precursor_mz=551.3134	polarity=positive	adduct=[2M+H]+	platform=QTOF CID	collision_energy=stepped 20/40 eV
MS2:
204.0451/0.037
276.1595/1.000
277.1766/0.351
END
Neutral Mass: 275.1521
Formula: C16H21NO3
Fragments: 276.1595 C16H22NO3+
Smiles: c1cc(O)cc(CC(=O)N2CCC3(CCCOC3)C2)c1
Name: 2-(3-hydroxyphenyl)-1-{7-oxa-2-azaspiro[4.5]decan-2-yl}ethan-1-one
